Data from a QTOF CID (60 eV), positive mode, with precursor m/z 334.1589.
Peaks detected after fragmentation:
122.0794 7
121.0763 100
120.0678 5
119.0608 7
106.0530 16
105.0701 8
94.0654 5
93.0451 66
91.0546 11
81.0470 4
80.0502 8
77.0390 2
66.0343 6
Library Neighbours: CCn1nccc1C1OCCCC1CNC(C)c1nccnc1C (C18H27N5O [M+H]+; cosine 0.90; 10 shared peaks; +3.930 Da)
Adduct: [M+H]+
Candidate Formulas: C13H26ClF2NO4 (-0.7 ppm), C17H23N3O2S (+1.6 ppm), C16H25ClFNO3 (+2.8 ppm), C15H25FNO4P (+3.3 ppm), C14H22ClF2N5 (-4.7 ppm); 45 CHNOPSFCl formulas within 10 ppm
Formula: C17H23N3O2S
Fragments: 121.0763 C7H9N2+; 120.0678 C7H8N2+; 119.0608 C7H7N2+; 106.0530 C6H6N2+; 105.0701 C8H9+; 93.0451 C5H5N2+; 91.0546 C7H7+
Rdbe: 8
Groups: sulfonamide; benzene ring
Smiles: CCC(C)c1ccc(S(=O)(=O)NC(C)c2nccnc2C)cc1
